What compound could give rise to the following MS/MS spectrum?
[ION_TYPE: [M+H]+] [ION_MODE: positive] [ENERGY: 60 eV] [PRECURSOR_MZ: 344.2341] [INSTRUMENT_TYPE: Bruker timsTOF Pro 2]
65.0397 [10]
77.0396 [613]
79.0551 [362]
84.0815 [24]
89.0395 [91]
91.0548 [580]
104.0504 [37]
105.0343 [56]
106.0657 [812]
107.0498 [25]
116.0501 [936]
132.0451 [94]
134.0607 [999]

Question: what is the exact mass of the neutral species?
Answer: 343.2260
Question: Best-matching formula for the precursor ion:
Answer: C20H30N3O2+
Question: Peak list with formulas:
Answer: 134.0607 C8H8NO+, 132.0451 C8H6NO+, 116.0501 C8H6N+, 106.0657 C7H8N+, 91.0548 C7H7+, 89.0395 C7H5+, 79.0551 C6H7+, 77.0396 C6H5+
Question: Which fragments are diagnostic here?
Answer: 105.0343 = benzoyl; 84.0815 = tetrahydropyridinium (piperidine type); 77.0396 = phenyl
Question: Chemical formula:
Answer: C20H29N3O2
Question: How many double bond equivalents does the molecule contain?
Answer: 8
Question: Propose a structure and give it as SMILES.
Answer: CNc1ccccc1C(=O)N1CCC(NC(=O)CC2CCCC2)CC1
